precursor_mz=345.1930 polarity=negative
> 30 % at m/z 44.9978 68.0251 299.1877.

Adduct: [M+HCOO]-
Neutral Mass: 300.1950
Formula: C17H24N4O
Fragments: 299.1877 C17H23N4O-; 68.0251 C2H2N3-
Neutral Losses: CH2O2 (formic acid from the adduct) to 299.1877
Smiles: CCCc1ccc(C(=O)NC(Cn2ccnn2)C(C)C)cc1
Instrument: Orbitrap ID-X
Collision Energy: stepped or merged NCE 15/20/60
